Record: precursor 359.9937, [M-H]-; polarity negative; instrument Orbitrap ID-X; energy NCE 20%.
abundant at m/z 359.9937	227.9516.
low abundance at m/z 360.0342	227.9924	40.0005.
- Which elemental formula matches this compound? C10H12BrN5O5
- What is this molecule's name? 8-Bromoguanosine
- Identify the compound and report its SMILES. Nc1nc(=O)c2nc(Br)n(C3OC(CO)C(O)C3O)c2[nH]1
